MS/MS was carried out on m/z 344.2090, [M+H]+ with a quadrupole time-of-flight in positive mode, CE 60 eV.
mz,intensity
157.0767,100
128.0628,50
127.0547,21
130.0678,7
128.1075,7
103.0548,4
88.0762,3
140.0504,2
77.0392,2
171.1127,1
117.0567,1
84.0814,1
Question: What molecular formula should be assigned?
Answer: C18H25N5O2
Question: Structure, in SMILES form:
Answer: CC(CNC(=O)NCc1ccc(-c2ccn[nH]2)cc1)N1CCOCC1
